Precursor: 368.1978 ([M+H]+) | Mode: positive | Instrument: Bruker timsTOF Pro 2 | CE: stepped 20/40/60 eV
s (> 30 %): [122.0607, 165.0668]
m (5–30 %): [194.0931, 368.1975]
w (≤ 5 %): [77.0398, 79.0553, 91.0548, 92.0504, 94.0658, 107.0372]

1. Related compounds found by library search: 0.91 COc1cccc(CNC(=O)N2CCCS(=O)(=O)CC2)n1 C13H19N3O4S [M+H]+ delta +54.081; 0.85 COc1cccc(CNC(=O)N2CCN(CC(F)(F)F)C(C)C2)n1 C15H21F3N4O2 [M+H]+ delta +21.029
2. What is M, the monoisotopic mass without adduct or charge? 367.1896
3. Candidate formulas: C21H25N3O3 (+2.5 ppm), C18H29N3O3S (-6.6 ppm), C21H28ClF2N (+7.3 ppm), C16H23F2N7O (-7.3 ppm), C11H26ClF4N7 (+8.4 ppm); 47 CHNOPSFCl formulas within 10 ppm
4. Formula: C21H25N3O3
5. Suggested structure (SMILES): COc1cccc(CNC(=O)N2CC3(CCOCC3)C2c2ccccc2)n1
